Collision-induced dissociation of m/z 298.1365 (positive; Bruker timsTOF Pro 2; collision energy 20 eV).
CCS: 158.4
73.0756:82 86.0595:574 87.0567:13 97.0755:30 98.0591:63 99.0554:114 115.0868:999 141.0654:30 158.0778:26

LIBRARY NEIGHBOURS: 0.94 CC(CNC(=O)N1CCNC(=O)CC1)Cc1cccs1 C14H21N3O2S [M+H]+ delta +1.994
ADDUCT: [M+H]+
FORMULA: C14H17F2N3O2
GROUPS: lactam, urea, benzene ring, aryl fluoride
SMILES: O=C1CCN(C(=O)NCCc2cc(F)ccc2F)CCN1
